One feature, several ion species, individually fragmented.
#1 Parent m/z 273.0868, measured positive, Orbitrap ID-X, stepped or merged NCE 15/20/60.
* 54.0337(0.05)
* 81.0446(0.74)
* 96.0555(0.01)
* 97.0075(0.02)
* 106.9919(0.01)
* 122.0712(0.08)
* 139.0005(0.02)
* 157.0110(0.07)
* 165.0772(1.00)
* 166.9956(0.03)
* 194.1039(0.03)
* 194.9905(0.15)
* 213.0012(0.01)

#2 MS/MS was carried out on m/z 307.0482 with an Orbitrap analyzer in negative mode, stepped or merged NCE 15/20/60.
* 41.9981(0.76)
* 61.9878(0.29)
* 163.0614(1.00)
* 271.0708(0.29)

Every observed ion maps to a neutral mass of 272.0795 from 273.0868 as [M+H]+, 272.0788 from 307.0482 as [M+Cl]-.
1. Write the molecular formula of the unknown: C9H13ClN6O2
2. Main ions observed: from the [M+Cl]- precursor, 271.0708 C9H12ClN6O2-, 41.9981 CNO-
3. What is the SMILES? Cc1ncc(CNC(=O)N(CCCl)N=O)c(N)n1
4. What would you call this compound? Nimustine
